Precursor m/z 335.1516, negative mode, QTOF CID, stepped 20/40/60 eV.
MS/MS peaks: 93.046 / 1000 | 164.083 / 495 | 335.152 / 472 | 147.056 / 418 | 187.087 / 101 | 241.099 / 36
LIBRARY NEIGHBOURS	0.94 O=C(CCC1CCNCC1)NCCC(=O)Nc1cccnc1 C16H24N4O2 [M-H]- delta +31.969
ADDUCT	[M-H]-
NEUTRAL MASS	336.1586
CANDIDATE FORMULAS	C19H20N4O2 (+0.7 ppm), C13H22F2N4O4 (-6.1 ppm), C12H25FN6S2 (+6.7 ppm), C17H19F3N4 (+8.0 ppm), C9H23F3N6O2S (+10.0 ppm); 44 CHNOPSFCl formulas within 10 ppm
FORMULA	C19H20N4O2
PRECURSOR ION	C19H19N4O2-
FRAGMENTS	241.099 C14H13N2O2-, 187.087 C11H11N2O-, 164.083 C8H10N3O-, 147.056 C8H7N2O-, 93.046 C5H5N2-
SMILES	c1(C)cn(CC(=O)NCCC(=O)Nc2ccncc2)c2ccccc12
NAME	3-[2-(3-methyl-1H-indol-1-yl)acetamido]-N-(pyridin-4-yl)propanamide
